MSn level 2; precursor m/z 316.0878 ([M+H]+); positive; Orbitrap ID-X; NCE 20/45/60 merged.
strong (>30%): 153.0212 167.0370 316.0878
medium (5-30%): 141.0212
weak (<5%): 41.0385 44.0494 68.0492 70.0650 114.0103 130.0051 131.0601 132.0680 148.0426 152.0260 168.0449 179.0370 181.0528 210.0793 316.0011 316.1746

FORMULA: C13H18ClN3O2S
GROUPS: aniline nitrogen; sulfonamide; pyridine; aryl chloride
SMILES: CN(CC1CN(c2ccc(Cl)cn2)C1)S(=O)(=O)C1CC1
